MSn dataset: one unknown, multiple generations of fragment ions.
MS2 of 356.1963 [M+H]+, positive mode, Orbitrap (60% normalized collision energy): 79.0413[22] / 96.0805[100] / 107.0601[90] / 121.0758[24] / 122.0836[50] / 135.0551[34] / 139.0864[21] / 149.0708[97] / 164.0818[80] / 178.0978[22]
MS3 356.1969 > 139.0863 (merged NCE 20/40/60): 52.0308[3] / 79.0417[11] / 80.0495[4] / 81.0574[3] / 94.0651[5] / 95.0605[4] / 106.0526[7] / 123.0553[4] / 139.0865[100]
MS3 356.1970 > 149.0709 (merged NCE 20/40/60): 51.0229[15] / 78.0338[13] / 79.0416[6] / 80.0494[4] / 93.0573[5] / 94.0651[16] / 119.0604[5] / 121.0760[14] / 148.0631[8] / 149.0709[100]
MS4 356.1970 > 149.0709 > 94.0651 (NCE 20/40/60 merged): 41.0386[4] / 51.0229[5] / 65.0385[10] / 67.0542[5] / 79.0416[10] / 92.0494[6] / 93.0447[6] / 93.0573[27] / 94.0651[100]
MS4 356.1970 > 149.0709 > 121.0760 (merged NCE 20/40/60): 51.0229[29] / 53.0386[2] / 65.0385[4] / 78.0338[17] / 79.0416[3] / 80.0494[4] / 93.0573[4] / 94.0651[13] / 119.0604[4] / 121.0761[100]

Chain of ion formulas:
C20H26N3O3+ -(C12H17NO2)-> C8H9N2O+ -(C2HNO)-> C6H8N+
C20H26N3O3+ -(C12H17NO2)-> C8H9N2O+ -(CO)-> C7H9N2+
formula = C20H25N3O3
smiles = COCC1(CNC(=O)c2cnccc2N(C)C)OCCc2ccccc21
